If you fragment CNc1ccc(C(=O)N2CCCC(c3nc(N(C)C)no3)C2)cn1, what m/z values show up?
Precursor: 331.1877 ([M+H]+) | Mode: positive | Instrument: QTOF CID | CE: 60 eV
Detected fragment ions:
135.0559	1.00
80.0505	0.93
107.0612	0.39
122.0841	0.04
164.0836	0.03
66.0351	0.03
92.0373	0.02
